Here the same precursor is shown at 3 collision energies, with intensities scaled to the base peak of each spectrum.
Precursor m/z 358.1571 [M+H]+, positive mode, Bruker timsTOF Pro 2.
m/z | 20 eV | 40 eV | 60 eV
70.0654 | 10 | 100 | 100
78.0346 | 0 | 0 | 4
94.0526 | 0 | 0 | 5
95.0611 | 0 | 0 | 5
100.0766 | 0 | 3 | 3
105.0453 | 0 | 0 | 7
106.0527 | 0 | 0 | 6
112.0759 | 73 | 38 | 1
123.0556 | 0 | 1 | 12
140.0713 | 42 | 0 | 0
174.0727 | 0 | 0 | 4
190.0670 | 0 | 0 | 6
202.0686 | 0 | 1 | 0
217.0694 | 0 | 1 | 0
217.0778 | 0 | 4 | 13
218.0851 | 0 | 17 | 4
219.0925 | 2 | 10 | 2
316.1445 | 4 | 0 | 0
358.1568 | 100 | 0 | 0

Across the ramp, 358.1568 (C19H21FN3O3+) is the base peak at the low end and 70.0654 (C4H8N+) at the high end.
- Fragment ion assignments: 219.0925 C12H12FN2O+, 218.0851 C12H11FN2O+, 217.0778 C12H10FN2O+, 123.0556 C6H7N2O+, 112.0759 C6H10NO+, 70.0654 C4H8N+
- Which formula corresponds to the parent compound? C19H20FN3O3
- Candidate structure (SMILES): CC(=O)N1CCCC1C(=O)NCc1ccnc(Oc2ccc(F)cc2)c1
